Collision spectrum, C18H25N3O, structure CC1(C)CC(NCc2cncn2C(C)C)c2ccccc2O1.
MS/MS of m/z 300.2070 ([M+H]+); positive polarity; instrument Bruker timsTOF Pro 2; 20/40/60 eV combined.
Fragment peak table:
69.0452	0.10 <C3H5N2+>
81.0454	0.07 <C4H5N2+>
91.0546	0.15 <C7H7+>
98.0717	0.05 <C4H8N3+>
105.0703	0.05 <C8H9+>
107.0495	0.12 <C7H7O+>
111.0920	0.08 <C6H11N2+>
119.0496	0.15 <C8H7O+>
133.0650	0.06 <C9H9O+>
146.0730	0.07
161.0963	0.54 <C11H13O+>
300.2077	1.00 <C18H26N3O+>
